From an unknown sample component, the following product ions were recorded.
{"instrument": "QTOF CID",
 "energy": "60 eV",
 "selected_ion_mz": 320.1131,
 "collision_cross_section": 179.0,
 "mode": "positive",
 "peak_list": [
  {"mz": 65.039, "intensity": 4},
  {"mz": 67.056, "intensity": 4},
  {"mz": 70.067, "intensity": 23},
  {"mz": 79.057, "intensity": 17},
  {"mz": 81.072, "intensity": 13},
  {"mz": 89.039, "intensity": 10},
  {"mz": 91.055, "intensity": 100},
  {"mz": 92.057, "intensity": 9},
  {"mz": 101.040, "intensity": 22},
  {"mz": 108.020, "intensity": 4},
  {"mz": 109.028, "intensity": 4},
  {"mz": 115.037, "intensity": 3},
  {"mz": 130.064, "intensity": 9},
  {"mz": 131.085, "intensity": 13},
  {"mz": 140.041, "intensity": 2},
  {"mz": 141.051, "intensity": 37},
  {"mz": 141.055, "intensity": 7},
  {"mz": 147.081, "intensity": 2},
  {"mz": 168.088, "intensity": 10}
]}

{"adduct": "[M+H]+", "fragments": "141.051 C8H7F2+, 91.055 C7H7+, 70.067 C4H8N+", "diagnostic_ions": "91.055 = benzyl/tropylium", "formula": "C14H19F2NO3S", "rdbe": "5", "groups": "alcohol, sulfonamide, benzene ring", "smiles": "O=S(=O)(Cc1ccc(C(F)F)cc1)NC1CCCCC1O"}
